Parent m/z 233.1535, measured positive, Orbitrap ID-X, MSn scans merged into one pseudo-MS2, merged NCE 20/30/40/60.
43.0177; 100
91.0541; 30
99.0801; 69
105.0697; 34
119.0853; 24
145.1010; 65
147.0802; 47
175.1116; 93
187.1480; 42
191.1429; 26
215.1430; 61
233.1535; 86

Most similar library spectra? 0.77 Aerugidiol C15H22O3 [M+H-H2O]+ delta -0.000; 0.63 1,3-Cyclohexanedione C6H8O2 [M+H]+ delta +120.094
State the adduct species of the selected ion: [M+H-H2O]+
Which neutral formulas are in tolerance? C15H22O3 (-0.4 ppm), C13H24F2S (+0.4 ppm), C8H22N6OS (-3.2 ppm); 6 CHNOPSFCl formulas within 5 ppm
What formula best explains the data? C15H22O3
Write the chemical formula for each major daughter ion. 215.1430 C15H19O+; 187.1480 C14H19+; 175.1116 C12H15O+; 147.0802 C10H11O+; 145.1010 C11H13+; 105.0697 C8H9+; 99.0801 C6H11O+; 43.0177 C2H3O+
Natural-product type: Terpenoids / Sesquiterpenoids / Guaiane sesquiterpenoids
Record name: Procurcumadiol
Resolved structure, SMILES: CC1=CC(=O)C(=C(C)C)CC2(O)C1CCC2(C)O
Most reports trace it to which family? Zingiberaceae
